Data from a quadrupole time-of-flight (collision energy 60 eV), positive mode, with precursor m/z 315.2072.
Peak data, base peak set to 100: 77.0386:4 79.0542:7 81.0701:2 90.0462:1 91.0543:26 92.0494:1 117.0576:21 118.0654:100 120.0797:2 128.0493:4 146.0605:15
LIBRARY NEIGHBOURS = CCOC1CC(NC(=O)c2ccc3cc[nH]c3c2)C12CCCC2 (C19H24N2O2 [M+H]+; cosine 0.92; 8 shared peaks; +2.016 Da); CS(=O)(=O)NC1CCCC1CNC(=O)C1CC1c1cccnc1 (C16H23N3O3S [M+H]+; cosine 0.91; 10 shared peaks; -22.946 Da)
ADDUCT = [M+H]+
NEUTRAL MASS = 314.1994
FORMULA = C19H26N2O2
PRECURSOR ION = C19H27N2O2+
SMILES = CCOC1CC(NC(=O)C2CC2c2cccnc2)C12CCCC2
NAME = N-{3-ethoxyspiro[3.4]octan-1-yl}-2-(pyridin-3-yl)cyclopropane-1-carboxamide
